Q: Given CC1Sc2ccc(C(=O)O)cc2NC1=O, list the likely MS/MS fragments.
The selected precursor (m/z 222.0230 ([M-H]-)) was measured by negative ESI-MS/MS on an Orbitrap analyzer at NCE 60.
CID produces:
m/z           intensità (%)
===========================
93.9876       10
94.9955       100
120.9985      53
122.0064      14
140.0168      82
163.0088      19
178.0320      8
